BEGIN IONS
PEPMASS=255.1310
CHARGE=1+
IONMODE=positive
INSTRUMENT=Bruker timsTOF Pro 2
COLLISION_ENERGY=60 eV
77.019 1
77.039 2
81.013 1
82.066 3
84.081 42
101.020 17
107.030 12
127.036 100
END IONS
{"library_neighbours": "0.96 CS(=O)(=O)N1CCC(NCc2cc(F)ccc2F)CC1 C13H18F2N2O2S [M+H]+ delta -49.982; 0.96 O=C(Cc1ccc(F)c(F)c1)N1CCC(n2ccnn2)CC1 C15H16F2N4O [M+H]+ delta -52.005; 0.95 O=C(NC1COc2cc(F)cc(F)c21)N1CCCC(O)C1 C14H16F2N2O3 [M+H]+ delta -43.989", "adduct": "[M+H]+", "formula": "C13H16F2N2O", "precursor_ion": "C13H17F2N2O+", "fragments": "127.036 C7H5F2+; 107.030 C7H4F+; 84.081 C5H10N+; 82.066 C5H8N+", "diagnostic_ions": "84.081 = tetrahydropyridinium (piperidine type)", "smiles": "c1(F)ccc(F)c(CC(=O)NC2CCCNC2)c1"}
